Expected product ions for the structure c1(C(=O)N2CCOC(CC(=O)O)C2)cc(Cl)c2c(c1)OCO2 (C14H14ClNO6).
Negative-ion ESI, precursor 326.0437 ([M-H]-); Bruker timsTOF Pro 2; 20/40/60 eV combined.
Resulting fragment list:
mass/charge,I
96.044,0.07
124.980,0.36
154.991,0.22
198.981,1.00
242.024,0.10
326.040,0.04
Collision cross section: 178.1
